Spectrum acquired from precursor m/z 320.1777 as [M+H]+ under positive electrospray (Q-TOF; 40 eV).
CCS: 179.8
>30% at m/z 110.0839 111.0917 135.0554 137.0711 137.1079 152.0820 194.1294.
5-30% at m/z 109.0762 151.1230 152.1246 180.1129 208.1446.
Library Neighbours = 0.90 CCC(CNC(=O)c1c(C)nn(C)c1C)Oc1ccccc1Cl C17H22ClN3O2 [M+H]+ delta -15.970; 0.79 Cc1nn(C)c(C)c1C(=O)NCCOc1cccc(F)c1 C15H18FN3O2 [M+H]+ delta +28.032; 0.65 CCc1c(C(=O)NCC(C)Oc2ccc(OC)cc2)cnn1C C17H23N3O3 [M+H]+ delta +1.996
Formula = C17H22FN3O2
Fragments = 152.0820 C7H10N3O+; 137.0711 C7H9N2O+; 135.0554 C7H7N2O+; 111.0917 C6H11N2+; 110.0839 C6H10N2+
Rdbe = 8
Name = N-[2-(2-fluorophenoxy)butyl]-1,3,5-trimethyl-1H-pyrazole-4-carboxamide
Smiles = CCC(CNC(=O)c1c(C)nn(C)c1C)Oc1ccccc1F
